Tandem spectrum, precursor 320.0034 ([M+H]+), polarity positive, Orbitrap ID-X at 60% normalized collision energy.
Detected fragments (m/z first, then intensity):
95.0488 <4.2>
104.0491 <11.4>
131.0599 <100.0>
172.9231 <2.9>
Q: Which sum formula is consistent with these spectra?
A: C13H10BrN3O2
Q: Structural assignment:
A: O=C(NCc1[nH]nc2ccccc12)c1ccc(Br)o1
Q: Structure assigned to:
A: 5-BROMO-N-[(1H-INDAZOL-3-YL)METHYL]FURAN-2-CARBOXAMIDE
